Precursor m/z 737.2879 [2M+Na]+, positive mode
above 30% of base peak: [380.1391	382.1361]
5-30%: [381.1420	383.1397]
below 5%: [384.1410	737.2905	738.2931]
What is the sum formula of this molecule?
C21H24ClNO2
Instrument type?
Bruker timsTOF Pro 2
Collision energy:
20/40/60 eV combined
Collision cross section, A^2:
276.9
